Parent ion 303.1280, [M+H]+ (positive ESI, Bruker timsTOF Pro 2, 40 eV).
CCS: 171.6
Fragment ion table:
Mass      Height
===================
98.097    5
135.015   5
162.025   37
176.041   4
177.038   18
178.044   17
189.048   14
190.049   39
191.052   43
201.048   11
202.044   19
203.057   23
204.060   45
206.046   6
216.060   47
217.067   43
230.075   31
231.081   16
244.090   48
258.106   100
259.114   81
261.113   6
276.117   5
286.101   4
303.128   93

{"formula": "C15H18N4OS", "groups": "amide; aniline nitrogen; piperidine; thiophene; pyrimidine", "smiles": "CC1CCN(c2cc(-c3cccs3)ncn2)C(C(N)=O)C1", "name": "4-methyl-1-[6-(thiophen-2-yl)pyrimidin-4-yl]piperidine-2-carboxamide"}
